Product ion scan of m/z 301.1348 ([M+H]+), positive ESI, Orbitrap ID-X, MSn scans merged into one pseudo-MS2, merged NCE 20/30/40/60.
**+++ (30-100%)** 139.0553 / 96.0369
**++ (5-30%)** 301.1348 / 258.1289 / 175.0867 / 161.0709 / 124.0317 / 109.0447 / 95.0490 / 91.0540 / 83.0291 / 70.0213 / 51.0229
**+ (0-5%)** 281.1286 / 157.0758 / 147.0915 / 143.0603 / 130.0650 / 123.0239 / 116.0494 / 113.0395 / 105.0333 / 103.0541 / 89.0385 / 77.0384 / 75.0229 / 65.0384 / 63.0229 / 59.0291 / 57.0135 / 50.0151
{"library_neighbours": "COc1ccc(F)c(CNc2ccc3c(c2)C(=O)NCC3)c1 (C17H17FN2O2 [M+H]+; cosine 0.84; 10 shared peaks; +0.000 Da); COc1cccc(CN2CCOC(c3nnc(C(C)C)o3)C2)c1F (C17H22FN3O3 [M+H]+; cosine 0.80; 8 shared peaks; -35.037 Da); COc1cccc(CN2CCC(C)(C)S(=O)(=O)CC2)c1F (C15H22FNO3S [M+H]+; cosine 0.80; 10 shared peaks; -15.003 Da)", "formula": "C17H17FN2O2", "fragments": "139.0553 C8H8FO+; 109.0447 C7H6F+; 96.0369 C6H5F+", "diagnostic_ions": "109.0447 = fluorobenzyl; 105.0333 = benzoyl; 91.0540 = benzyl/tropylium; 77.0384 = phenyl", "smiles": "COc1cccc(CNc2ccc3c(c2)C(=O)NCC3)c1F"}
